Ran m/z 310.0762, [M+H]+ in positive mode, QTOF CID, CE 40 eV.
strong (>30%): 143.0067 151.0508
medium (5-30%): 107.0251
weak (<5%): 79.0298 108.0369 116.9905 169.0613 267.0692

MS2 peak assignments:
151.0508 C7H7N2O2+, 143.0067 C7H5ClF+
Which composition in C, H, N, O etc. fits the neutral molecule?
C14H13ClFN3O2
Which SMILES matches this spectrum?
O=C(NCc1ccc(F)c(Cl)c1)c1cn2c(n1)COCC2
Identify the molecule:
N-[(3-chloro-4-fluorophenyl)methyl]-5H,6H,8H-imidazo[2,1-c][1,4]oxazine-2-carboxamide
